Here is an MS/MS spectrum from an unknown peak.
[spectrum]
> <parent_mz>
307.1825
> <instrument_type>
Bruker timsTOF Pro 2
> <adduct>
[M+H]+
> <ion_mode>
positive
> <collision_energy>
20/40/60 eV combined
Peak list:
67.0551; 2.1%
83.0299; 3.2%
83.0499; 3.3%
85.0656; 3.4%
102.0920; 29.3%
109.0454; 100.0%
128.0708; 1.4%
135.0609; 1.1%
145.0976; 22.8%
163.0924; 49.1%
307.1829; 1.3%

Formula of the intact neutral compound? C17H23FN2O2
Name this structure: 3-[1-(4-fluorophenyl)cyclopentyl]-1-[(oxolan-3-yl)methyl]urea
What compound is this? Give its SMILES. O=C(NCC1CCOC1)NC1(c2ccc(F)cc2)CCCC1
